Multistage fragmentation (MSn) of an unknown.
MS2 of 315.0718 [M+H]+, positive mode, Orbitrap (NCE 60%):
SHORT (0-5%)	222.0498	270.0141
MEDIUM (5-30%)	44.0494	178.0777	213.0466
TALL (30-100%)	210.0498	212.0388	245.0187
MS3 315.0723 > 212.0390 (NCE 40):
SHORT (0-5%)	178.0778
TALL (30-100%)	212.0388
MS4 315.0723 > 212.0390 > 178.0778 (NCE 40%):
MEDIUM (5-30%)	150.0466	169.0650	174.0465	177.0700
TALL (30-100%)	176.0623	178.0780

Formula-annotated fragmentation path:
C17H16ClN2S+ -(C3H7N2S)-> C14H9Cl+
{"formula": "C17H15ClN2S", "smiles": "c1cc2c(cc1Cl)C(C1=NCCN1)c1ccccc1CS2"}
